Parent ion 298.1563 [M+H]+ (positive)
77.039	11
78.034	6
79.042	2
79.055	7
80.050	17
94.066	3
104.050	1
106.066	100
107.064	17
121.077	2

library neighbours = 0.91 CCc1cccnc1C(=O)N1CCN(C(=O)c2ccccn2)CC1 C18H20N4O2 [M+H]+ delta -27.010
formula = C17H19N3O2
precursor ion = C17H20N3O2+
fragments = 106.066 C7H8N+, 80.050 C5H6N+, 77.039 C6H5+
groups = amide, benzene ring, pyridine
smiles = CC(=O)Nc1ccc(CC(=O)NC(C)c2ccncc2)cc1
instrument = Bruker timsTOF Pro 2
collision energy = 60 eV
